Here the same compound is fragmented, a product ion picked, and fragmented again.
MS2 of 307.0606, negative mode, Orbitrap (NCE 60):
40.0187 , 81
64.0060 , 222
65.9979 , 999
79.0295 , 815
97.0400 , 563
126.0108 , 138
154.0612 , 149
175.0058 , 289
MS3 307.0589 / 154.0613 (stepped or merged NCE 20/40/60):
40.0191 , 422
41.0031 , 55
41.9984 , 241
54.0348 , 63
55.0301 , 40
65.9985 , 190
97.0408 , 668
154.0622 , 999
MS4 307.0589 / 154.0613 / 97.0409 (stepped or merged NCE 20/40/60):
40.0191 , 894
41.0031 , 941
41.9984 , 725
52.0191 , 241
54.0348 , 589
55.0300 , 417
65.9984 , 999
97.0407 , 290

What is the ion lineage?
C13H12ClN4O3-, minus C7H4ClNO gives C6H8N3O2-, minus C2H3NO gives C4H5N2O-
What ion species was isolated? [M-H]-
Elemental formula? C13H13ClN4O3
Tentative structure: Cn1c(NC(=O)Nc2cccc(Cl)c2)cc(=O)n(C)c1=O
Proposed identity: N-(3-chlorophenyl)-N'-(1,3-dimethyl-2,6-dioxo-1,2,3,6-tetrahydro-4-pyrimidinyl)urea
